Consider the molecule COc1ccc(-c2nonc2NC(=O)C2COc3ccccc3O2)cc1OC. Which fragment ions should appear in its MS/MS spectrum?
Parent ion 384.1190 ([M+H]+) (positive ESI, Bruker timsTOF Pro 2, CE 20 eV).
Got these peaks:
135.044 27
163.063 31
165.055 100
180.066 7
191.082 5
192.066 31
204.077 4
205.061 6
205.085 4
222.088 35
245.092 29
246.100 66
354.122 93
384.119 30
